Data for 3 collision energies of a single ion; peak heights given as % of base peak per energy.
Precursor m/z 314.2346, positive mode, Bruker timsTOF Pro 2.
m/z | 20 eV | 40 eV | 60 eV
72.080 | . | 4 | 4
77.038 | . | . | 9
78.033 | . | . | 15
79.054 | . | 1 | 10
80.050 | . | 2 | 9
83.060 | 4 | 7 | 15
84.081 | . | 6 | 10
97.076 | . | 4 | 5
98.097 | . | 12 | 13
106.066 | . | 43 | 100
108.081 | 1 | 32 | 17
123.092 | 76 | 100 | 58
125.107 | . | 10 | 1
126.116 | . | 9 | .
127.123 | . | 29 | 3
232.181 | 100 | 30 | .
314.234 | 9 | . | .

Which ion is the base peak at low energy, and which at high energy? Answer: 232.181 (C14H22N3+) and 106.066 (C7H8N+), respectively.
{"adduct": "[M+H]+", "fragments": "232.181 C14H22N3+, 127.123 C7H15N2+, 123.092 C7H11N2+, 108.081 C7H10N+, 106.066 C7H8N+, 98.097 C6H12N+, 83.060 C4H7N2+, 78.033 C5H4N+", "formula": "C18H27N5", "smiles": "CCC(c1nccn1C)N1CCN(C(C)c2cccnc2)CC1", "name": "1-[1-(1-methyl-1H-imidazol-2-yl)propyl]-4-[1-(pyridin-3-yl)ethyl]piperazine"}
